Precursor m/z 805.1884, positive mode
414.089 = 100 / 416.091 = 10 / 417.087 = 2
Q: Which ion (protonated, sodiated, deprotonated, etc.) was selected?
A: [2M+Na]+
Q: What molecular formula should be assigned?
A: C21H17N3O3S
Q: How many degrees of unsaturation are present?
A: 15
Q: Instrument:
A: Bruker timsTOF Pro 2
Q: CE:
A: 40 eV
Q: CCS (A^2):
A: 271.2
